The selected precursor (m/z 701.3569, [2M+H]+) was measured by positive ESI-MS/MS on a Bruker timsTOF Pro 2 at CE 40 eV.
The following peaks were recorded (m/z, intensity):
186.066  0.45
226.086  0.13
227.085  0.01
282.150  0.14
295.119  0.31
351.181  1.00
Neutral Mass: 350.1743
Precursor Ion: C40H45N8O4+
Fragments: 351.181 C20H23N4O2+; 295.119 C16H15N4O2+; 282.150 C18H20NO2+; 226.086 C14H12NO2+; 186.066 C10H8N3O+
Formula: C20H22N4O2
Rdbe: 12
Groups: amide, phenol, benzene ring
Smiles: CC(C)(C)c1ccc(O)c(NC(=O)c2cccc(Cn3cncn3)c2)c1
